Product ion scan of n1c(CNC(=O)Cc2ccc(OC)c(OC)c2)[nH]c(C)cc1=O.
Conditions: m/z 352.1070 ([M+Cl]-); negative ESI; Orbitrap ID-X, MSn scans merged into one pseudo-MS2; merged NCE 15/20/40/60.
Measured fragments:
**DOMINANT, over 30%** 109.0407 [C5H5N2O-]	138.0670 [C6H8N3O-]	316.1301 [C16H18N3O4-]
**INTERMEDIATE, 5 to 30%** 41.9984 [CNO-]
